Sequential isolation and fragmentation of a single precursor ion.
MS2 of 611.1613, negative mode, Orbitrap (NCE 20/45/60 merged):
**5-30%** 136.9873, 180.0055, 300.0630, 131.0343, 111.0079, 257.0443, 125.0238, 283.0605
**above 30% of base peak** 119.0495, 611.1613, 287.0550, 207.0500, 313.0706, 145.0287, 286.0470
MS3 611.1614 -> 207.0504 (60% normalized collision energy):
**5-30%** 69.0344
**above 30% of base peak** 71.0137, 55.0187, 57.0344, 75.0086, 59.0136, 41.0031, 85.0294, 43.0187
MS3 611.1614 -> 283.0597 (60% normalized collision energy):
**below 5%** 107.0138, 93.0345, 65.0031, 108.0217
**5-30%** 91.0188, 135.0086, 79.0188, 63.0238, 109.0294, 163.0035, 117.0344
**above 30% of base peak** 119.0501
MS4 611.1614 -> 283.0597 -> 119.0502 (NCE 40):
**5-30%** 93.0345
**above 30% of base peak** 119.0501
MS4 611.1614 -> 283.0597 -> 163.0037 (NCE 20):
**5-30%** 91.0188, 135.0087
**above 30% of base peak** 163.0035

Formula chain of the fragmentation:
C27H31O16- -(C20H20O9)-> C7H11O7-
C27H31O16- -(C11H20O11)-> C16H11O5- -(C8H4O4)-> C8H7O-
C27H31O16- -(C11H20O11)-> C16H11O5- -(C8H8O)-> C8H3O4-
What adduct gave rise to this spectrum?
[M-H]-
What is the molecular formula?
C27H32O16
Top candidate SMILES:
OC1C(O)C(O)C(CO)OC1C1(O)C(=O)C(=C(O)C=Cc2ccc(O)cc2)C(O)=C(C2OC(CO)C(O)C(O)C2O)C1=O
Compound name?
Hydroxysafflor Yellow A
Producing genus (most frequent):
Carthamus
